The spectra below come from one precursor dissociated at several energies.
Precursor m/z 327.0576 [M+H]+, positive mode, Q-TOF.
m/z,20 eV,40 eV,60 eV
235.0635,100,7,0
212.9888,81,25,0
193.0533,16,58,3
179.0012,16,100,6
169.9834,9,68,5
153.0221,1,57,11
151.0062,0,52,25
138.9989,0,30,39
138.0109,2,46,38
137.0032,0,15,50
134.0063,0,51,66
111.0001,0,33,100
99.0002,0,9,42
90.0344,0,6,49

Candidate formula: C14H15ClN2O3S. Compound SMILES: COC(=O)C(Sc1nnc(-c2ccccc2Cl)o1)C(C)C. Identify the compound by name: methyl 2-{[5-(2-chlorophenyl)-1,3,4-oxadiazol-2-yl]sulfanyl}-3-methylbutanoate.
